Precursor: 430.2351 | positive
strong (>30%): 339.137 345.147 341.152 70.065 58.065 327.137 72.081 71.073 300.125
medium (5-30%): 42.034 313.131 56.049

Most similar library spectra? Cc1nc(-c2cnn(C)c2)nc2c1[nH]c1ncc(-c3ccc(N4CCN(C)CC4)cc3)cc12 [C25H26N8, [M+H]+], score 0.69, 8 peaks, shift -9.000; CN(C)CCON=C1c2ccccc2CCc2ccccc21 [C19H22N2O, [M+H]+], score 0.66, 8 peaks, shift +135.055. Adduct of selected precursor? [M+H]+. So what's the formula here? C24H27N7O. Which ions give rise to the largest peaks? 345.147 C19H17N6O+; 341.152 C20H17N6+; 339.137 C20H15N6+. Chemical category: Piperazines. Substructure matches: methoxy; tertiary amine; aniline nitrogen; benzene ring; pyridine; piperazine; pyrimidine. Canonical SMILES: N1(c2ccc(Nc3nccc(-c4cn(C)c5cnccc45)n3)c(OC)c2)CCN(C)CC1. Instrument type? Orbitrap ID-X. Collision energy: NCE 60.
